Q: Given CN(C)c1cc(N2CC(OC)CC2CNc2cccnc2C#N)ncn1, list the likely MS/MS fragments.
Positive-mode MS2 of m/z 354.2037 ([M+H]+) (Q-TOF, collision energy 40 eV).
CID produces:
strong (>30%): 235.1555 [C12H19N4O+] 203.1295 [C11H15N4+] 163.0984 [C8H11N4+]
medium (5-30%): 179.0935 [C8H11N4O+] 194.1177 354.2043 [C18H24N7O+] 151.0983 [C7H11N4+] 177.1147 [C9H13N4+]
